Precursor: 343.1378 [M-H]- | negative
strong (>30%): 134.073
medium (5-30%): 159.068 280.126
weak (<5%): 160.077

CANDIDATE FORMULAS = C12H26ClFN4O2S (+0.5 ppm), C18H18F2N4O (+0.6 ppm), C15H25ClN4OS (+3.8 ppm), C12H29ClN4OS2 (-6.0 ppm), C19H27Cl2F (-6.7 ppm); 66 CHNOPSFCl formulas within 10 ppm
FORMULA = C18H18F2N4O
PRECURSOR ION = C18H17F2N4O-
FRAGMENTS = 159.068 C8H7N4-; 134.073 C7H8N3-
SMILES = Fc1cccc(F)c1C1(NC(=O)Nc2ccc(C3CC3)nn2)CCC1
INSTRUMENT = Bruker timsTOF Pro 2
COLLISION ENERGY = 20 eV
CCS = 199.0
